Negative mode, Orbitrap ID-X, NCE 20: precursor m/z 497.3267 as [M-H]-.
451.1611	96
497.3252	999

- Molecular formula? C31H46O5
